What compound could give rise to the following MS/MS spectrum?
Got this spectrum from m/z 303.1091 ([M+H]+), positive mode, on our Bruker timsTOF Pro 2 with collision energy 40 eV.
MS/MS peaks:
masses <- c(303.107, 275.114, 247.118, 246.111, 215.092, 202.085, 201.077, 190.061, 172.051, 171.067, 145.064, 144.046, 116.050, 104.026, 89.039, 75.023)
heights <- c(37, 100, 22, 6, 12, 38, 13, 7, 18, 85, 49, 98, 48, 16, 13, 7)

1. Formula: C14H14N4O4
2. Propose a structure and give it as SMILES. O=C(O)C1CN(C(=O)c2ccc(-n3ccnn3)cc2)CCO1
